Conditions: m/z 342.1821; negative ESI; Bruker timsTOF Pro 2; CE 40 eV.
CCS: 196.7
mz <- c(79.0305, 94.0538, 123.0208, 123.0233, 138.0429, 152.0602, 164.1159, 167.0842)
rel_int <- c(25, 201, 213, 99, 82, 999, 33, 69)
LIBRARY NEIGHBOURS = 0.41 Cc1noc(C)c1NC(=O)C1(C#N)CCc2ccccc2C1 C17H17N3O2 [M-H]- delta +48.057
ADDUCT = [M-H]-
FORMULA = C19H25N3O3
FRAGMENTS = 152.0602 C7H8N2O2-, 138.0429 C6H6N2O2-, 94.0538 C5H6N2-
SMILES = CCOC(=O)c1cc(NC(=O)NC(C)CCc2ccccc2)cn1C
NAME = ethyl 1-methyl-4-{[(4-phenylbutan-2-yl)carbamoyl]amino}-1H-pyrrole-2-carboxylate
